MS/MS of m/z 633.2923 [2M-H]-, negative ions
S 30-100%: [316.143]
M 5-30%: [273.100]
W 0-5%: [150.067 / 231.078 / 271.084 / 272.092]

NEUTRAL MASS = 317.1488
FORMULA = C15H19N5O3
FRAGMENTS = 316.143 C15H18N5O3-, 273.100 C13H13N4O3-
SMILES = CN(C)c1noc(C2CCCN(C(=O)c3cncc(O)c3)C2)n1
INSTRUMENT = Bruker timsTOF Pro 2
COLLISION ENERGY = 20/40/60 eV combined
CCS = 244.3
